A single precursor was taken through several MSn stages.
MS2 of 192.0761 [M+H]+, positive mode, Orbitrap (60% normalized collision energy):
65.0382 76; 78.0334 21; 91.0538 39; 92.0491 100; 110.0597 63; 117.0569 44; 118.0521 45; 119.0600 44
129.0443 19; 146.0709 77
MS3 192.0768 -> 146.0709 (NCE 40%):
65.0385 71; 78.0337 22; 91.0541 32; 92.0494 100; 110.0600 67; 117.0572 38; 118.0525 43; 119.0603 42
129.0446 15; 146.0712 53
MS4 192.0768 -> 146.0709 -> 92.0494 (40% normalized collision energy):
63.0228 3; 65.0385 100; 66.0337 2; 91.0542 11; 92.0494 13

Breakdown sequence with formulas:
C9H10N3O2+ -(CH2O2)-> C8H8N3+ -(C2H2N2)-> C6H6N+
1. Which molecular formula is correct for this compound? C9H9N3O2
2. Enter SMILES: Cc1nn(CC(=O)O)c2ncccc12
